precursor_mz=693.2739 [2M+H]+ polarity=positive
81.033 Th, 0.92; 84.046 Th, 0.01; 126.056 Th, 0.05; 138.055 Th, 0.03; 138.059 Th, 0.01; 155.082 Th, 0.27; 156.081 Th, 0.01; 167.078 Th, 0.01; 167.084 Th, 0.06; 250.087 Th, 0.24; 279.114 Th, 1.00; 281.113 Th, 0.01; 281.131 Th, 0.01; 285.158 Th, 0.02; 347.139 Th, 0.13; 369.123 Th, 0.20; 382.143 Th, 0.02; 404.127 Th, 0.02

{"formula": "C18H19FN2O4", "precursor_ion": "C36H39F2N4O8+", "fragments": "279.114 C14H16FN2O3+, 250.087 C13H13FNO3+, 81.033 C5H5O+", "groups": "amide, lactam, benzene ring, furan, aryl fluoride", "smiles": "O=C(NCCOc1ccc(F)cc1)C1CC(=O)N(Cc2ccco2)C1", "instrument": "Bruker timsTOF Pro 2", "collision_energy": "40 eV", "ccs": "256.0"}
